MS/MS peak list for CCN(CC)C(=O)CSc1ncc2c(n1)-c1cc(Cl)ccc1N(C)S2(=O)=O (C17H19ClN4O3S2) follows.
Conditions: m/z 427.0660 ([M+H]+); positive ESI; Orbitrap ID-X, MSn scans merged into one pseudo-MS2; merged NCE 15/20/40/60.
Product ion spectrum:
74.096 / 19.1% [C4H12N+] | 169.076 / 9.7% | 189.021 / 8.6% [C10H6ClN2+] | 203.037 / 10.1% | 204.045 / 18.2% | 220.993 / 2.2% [C10H6ClN2S+]
226.043 / 3.3% [C12H8N3S+] | 227.051 / 34.3% | 235.009 / 3.4% | 246.996 / 4.1% | 262.019 / 3.7% [C12H9ClN3S+] | 291.013 / 16.5%
325.982 / 32.5% [C12H9ClN3O2S2+] | 353.977 / 100.0% [C13H9ClN3O3S2+] | 427.066 / 8.7% [C17H20ClN4O3S2+]
